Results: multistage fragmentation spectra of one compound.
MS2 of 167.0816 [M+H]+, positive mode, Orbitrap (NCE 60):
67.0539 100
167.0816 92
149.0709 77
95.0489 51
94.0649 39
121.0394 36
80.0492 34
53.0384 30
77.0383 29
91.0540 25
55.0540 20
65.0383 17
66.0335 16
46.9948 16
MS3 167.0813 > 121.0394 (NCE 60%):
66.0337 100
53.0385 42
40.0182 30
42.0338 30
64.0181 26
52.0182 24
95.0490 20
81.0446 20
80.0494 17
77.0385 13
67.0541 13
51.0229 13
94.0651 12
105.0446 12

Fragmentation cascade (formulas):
C8H11N2O2+ -(C2H6O)-> C6H5N2O+
1. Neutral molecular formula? C8H10N2O2
2. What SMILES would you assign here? O=C(O)c1n[nH]c2c1CCCC2
3. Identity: 4,5,6,7-Tetrahydro-1H-indazole-3-carboxylic acid
